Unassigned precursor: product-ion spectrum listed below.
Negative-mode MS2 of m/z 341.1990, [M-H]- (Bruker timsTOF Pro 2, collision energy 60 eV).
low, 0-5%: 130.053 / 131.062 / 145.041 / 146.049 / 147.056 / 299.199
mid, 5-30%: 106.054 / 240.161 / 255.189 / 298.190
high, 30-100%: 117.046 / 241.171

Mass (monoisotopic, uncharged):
342.2056
Major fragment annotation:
298.190 C18H24N3O-; 255.189 C17H23N2-; 241.171 C16H21N2-; 240.161 C16H20N2-; 147.056 C8H7N2O-; 146.049 C8H6N2O-; 117.046 C7H5N2-; 106.054 C6H6N2-
Identify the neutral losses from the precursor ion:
CHNO (isocyanic acid) to 298.190
Anyone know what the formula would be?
C19H26N4O2
Q: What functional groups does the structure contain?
amide; imide; aniline nitrogen; urea; benzene ring
2D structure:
C12CC3CC(C1)CC(Nc1ccccc1NCC(=O)NC(N)=O)(C3)C2
